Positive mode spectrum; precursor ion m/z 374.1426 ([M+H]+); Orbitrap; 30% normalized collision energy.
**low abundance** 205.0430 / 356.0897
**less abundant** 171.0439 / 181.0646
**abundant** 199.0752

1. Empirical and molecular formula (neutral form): C20H23NO4S
2. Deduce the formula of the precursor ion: C20H24NO4S+
3. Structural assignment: CCOc1ccc2ccccc2c1C(=O)N1CCC(SCC(=O)OC)C1
